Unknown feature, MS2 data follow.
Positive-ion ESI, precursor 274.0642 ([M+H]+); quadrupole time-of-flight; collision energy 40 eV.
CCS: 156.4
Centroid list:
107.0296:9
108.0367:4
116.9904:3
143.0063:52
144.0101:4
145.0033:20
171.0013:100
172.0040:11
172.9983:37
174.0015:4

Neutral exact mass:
273.0568
Calculated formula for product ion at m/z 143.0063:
C7H5ClF+
Molecular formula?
C12H13ClFNO3
Number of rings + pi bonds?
6
What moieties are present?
ester; amide; benzene ring; aryl fluoride; aryl chloride
Which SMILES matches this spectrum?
CCOC(=O)CNC(=O)c1cc(C)c(F)cc1Cl
